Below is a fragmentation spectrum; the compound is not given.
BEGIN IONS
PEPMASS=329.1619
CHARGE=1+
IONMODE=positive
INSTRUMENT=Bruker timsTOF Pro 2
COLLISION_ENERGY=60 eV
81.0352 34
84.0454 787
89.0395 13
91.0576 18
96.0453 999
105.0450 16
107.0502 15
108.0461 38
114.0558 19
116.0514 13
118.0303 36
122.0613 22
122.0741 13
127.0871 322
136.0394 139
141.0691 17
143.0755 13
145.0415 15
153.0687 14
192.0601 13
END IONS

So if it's [M+H]+, the molecule itself is 329.1619 - 1.0073 = 328.1546 Da.
Accurate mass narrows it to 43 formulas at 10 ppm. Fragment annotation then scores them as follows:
C10H20N10OS +1.2 ppm, 99%
C17H20N4O3 +3.3 ppm, 98%
C14H24N4O3S -7.0 ppm, 100%
C12H18F2N8O -7.7 ppm, 99%
Candidate C17H20N4O3 preferred (+3.3 ppm, RDBE 10); candidates such as C14H24N4O3S achieve the same coverage only with more heteroatom kinds.
Taking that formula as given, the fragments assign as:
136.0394 C7H6NO2+, loss of C10H15N3O
127.0871 C6H11N2O+, loss of C11H10N2O2
118.0303 C7H4NO+, loss of C10H17N3O2
108.0461 C6H6NO+, loss of C11H15N3O2
96.0453 C5H6NO+, loss of C12H15N3O2
84.0454 C4H6NO+, loss of C13H15N3O2
81.0352 C5H5O+, loss of C12H16N4O2
Fragments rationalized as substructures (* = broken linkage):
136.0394 *Oc1cccc(NC(*)=O)c1
127.0871 *N(C)Cc1cc(C)on1
118.0303 *C(=O)Nc1cccc(*)c1
108.0461 *Nc1cccc(O*)c1
Hit: 1-[3-(3-cyanopropoxy)phenyl]-3-methyl-3-[(5-methyl-1,2-oxazol-3-yl)methyl]urea, C17H20N4O3, Cc1cc(CN(C)C(=O)Nc2cccc(OCCCC#N)c2)no1
